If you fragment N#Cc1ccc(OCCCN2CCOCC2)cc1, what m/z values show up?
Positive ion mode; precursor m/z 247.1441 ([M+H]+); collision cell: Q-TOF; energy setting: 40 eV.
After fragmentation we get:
100.0767 [999] C5H10NO+
132.0453 [272] C8H6NO+
102.0347 [236] C7H4N+
104.0503 [134] C7H6N+
98.0973 [93] C6H12N+
86.0608 [89] C4H8NO+
102.0923 [62] C5H12NO+
130.0409 [58] C9H6O+
CCS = 162.3
